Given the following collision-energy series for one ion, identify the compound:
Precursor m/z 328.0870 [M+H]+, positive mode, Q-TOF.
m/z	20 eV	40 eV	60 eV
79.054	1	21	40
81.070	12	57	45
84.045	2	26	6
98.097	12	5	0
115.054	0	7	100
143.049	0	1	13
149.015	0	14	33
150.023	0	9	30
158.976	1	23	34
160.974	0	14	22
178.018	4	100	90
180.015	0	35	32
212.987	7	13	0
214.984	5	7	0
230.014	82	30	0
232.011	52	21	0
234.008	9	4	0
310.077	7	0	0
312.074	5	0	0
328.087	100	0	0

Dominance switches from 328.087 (C16H20Cl2NO2+) to 115.054 (C9H7+) across the collision energy range.
- Assigned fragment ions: 230.014 C10H10Cl2NO+, 212.987 C10H7Cl2O+, 158.976 C7H5Cl2+, 150.023 C9H7Cl+, 149.015 C9H6Cl+, 143.049 C10H7O+, 115.054 C9H7+, 98.097 C6H12N+
- What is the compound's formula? C16H19Cl2NO2
- Which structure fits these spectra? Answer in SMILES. O=C(NC1CCC(O)CC1)C1CC1c1ccc(Cl)cc1Cl
